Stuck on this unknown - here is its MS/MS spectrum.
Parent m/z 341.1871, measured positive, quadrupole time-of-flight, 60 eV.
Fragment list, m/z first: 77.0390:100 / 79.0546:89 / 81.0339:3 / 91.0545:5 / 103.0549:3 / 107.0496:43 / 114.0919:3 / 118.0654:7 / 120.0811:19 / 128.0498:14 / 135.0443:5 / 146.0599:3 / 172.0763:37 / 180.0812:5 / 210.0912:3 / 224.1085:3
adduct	[M+H]+
formula	C20H24N2O3
smiles	O=C(C1CC1c1ccco1)N(CCN1CCOCC1)c1ccccc1
